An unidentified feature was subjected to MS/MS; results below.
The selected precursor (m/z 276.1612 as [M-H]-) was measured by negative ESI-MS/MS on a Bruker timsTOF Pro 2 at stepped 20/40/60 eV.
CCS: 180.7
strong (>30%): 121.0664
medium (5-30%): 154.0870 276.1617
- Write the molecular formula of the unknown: C16H23NO3
- Canonical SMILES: Cc1cccc(C)c1OC1CCN(CCC(=O)O)CC1
